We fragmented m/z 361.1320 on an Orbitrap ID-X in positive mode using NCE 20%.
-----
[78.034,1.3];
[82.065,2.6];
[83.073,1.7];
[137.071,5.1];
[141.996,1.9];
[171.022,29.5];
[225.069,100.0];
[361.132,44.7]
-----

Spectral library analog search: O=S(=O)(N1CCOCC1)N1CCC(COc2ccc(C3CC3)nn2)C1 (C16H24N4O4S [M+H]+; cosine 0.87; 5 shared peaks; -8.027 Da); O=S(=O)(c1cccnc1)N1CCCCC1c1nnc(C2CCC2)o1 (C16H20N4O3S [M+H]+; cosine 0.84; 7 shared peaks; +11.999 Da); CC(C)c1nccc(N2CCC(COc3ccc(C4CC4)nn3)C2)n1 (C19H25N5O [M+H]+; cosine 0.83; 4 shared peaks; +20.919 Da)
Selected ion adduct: [M+H]+
Mass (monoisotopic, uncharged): 360.1256
Possible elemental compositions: C14H18F2N4O5 (+0.5 ppm), C20H16F4N2 (-0.7 ppm), C11H23Cl2FN6O2 (+1.0 ppm), C17H20N4O3S (-2.5 ppm); 47 CHNOPSFCl formulas within 5 ppm
Chemical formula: C17H20N4O3S
Precursor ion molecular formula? C17H21N4O3S+
What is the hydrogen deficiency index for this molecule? 10
Q: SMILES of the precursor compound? O=S(=O)(c1cccnc1)N1CCC(COc2ccc(C3CC3)nn2)C1
